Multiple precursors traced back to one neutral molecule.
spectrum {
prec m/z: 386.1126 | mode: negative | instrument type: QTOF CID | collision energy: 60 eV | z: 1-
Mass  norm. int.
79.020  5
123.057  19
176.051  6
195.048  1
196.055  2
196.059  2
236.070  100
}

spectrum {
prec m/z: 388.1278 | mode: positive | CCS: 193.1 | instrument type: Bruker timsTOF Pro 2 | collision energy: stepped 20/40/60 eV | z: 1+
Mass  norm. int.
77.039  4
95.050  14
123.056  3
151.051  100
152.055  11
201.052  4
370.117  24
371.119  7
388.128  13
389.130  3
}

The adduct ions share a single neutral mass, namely 387.1199 from 386.1126 as [M-H]-, 387.1205 from 388.1278 as [M+H]+.
{"formula": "C20H16F3N3O2", "fragments": "from the [M+H]+ precursor, 370.117 C20H15F3N3O+, 151.051 C7H7N2O2+, 77.039 C6H5+", "smiles": "c1(C)c(C)n[nH]c(=O)c1C(=O)Nc1ccc(-c2ccccc2)c(C(F)(F)F)c1", "name": "5,6-dimethyl-3-oxo-N-[2-(trifluoromethyl)-[1,1'-biphenyl]-4-yl]-2,3-dihydropyridazine-4-carboxamide"}
